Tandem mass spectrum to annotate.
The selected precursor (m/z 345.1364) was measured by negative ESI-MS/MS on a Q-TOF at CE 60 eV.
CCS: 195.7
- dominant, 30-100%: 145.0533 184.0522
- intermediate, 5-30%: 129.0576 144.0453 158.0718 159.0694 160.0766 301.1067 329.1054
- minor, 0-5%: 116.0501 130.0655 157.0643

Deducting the [M-H]- adduct from the precursor gives 345.1364 + 1.0073 = 346.1437 Da.
There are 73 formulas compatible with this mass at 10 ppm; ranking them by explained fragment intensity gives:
C17H19FN4O3 -1.3 ppm, 100%
C20H18N4O2 +2.0 ppm, 100%
C15H19ClN8 +4.5 ppm, 100%
Fragments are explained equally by C20H18N4O2 and C15H19ClN8; identified formula C20H18N4O2 (+2.0 ppm, RDBE 14).
Subformula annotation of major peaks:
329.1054 C19H13N4O2-, loss of CH4
301.1067 C18H13N4O-, loss of C2H4O
184.0522 C10H6N3O-, loss of C10H11NO
160.0766 C10H10NO-, loss of C10H7N3O
158.0718 C9H8N3-, loss of C11H9NO2
144.0453 C9H6NO-, loss of C11H11N3O
129.0576 C9H7N-, loss of C11H10N3O2
The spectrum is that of 3,3-dimethyl-2-oxo-N-[4-(1H-pyrazol-3-yl)phenyl]-2,3-dihydro-1H-indole-5-carboxamide, C20H18N4O2, SMILES CC1(C)C(=O)Nc2ccc(C(=O)Nc3ccc(-c4cc[nH]n4)cc3)cc21.
